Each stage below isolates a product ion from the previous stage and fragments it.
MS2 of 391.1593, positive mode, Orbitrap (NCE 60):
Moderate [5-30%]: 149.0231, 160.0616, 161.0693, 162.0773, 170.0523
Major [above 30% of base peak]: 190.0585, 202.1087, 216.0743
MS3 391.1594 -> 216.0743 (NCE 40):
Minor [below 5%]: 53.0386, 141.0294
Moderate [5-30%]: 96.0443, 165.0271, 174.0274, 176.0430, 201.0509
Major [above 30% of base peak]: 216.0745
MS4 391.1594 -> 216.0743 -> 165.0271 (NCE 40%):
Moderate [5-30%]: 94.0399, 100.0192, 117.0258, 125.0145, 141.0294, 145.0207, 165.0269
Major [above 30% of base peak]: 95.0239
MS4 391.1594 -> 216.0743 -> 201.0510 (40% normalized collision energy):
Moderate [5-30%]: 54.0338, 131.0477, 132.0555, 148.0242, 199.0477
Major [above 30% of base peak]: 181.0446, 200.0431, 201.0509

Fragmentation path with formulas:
C17H18F3N8+ -(C8H9N5)-> C9H9F3N3+ -(CH6FN)-> C8H3F2N2+
C17H18F3N8+ -(C8H9N5)-> C9H9F3N3+ -(CH3)-> C8H6F3N3+
Adduct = [M+H]+
Formula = C17H17F3N8
Smiles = c1cnc(N2CCN(c3ncnc4c3ncn4C3CC3)CC2)nc1C(F)(F)F
